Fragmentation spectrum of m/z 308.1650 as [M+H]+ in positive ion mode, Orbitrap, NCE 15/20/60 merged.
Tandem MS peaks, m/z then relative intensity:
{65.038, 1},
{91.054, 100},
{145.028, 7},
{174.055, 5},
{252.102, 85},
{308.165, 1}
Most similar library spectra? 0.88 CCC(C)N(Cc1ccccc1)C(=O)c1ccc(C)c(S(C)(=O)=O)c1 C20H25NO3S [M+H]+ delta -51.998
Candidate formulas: C20H21NO2 (+1.6 ppm), C10H19F2N7O2 (+2.9 ppm), C15H22ClN5 (+4.4 ppm); 13 CHNOPSFCl formulas within 5 ppm
Suggest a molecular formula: C20H21NO2
Assign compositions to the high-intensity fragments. 252.102 C16H14NO2+; 145.028 C9H5O2+; 91.054 C7H7+
List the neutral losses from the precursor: C4H8 (butene) to 252.102
Annotated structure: CC(C)(C)N(Cc1ccccc1)C(=O)c1cc2ccccc2o1
